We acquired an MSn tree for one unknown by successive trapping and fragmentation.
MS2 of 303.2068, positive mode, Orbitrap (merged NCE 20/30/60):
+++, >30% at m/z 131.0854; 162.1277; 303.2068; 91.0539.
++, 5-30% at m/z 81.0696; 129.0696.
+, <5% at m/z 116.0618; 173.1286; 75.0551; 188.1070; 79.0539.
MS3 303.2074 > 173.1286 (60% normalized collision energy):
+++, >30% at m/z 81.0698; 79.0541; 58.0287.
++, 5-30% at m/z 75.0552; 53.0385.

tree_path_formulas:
C18H27N2O2+ -(C10H10)-> C8H17N2O2+
Q: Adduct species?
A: [M+H]+
Q: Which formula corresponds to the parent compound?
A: C18H26N2O2
Q: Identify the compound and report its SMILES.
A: CN(C(=O)NC1CCC(O)CC1)C1CCc2ccccc2C1
Q: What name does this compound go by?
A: 3-methyl-1-[(1r,4r)-4-hydroxycyclohexyl]-3-(1,2,3,4-tetrahydronaphthalen-2-yl)urea
